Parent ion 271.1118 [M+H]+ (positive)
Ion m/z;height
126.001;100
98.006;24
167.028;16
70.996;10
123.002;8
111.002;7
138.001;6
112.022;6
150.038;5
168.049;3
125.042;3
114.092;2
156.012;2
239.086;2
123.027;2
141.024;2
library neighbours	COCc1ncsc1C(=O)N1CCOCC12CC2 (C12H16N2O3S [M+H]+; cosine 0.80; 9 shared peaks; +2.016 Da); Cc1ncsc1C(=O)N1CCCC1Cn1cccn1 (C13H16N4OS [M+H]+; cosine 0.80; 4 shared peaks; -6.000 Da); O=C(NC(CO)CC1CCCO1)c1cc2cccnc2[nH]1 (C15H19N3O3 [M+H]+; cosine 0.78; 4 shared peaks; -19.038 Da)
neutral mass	270.1038
candidate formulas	C12H15F5O (+0.8 ppm), C9H19FN2O4S (-1.6 ppm), C12H18N2O3S (+2.6 ppm), C15H14F4 (+5.0 ppm), C12H21ClF2S (+9.1 ppm); 28 CHNOPSFCl formulas within 10 ppm
formula	C12H18N2O3S
groups	amide; methoxy; morpholine; thiazole
smiles	COCc1ncsc1C(=O)N1CCOCC1(C)C
name	4-[4-(methoxymethyl)-1,3-thiazole-5-carbonyl]-3,3-dimethylmorpholine
instrument	Bruker timsTOF Pro 2
collision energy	40 eV
ccs	156.3
